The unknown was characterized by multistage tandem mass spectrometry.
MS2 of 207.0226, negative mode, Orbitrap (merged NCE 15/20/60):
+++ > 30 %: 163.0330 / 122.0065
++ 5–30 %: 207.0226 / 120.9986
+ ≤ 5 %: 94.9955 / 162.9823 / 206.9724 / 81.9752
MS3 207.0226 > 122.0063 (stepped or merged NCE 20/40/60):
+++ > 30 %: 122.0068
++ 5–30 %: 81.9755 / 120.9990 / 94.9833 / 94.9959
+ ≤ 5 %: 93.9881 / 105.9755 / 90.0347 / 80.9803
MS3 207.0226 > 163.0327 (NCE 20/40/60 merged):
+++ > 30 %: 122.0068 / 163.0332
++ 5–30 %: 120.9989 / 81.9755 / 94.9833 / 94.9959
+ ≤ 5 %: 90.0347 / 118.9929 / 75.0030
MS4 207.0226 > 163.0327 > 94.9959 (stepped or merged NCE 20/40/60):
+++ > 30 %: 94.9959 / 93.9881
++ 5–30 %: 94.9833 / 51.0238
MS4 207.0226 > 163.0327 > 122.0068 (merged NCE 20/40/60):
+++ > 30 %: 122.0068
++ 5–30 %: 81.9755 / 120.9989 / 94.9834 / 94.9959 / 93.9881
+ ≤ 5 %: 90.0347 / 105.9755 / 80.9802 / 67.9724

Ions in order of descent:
C9H7N2O2S- -(CO2)-> C8H7N2S- -(C2H3N)-> C6H4NS-
adduct: [M-H]-
formula: C9H8N2O2S
smiles: Cc1nc(-c2c[nH]cc2C(=O)O)cs1
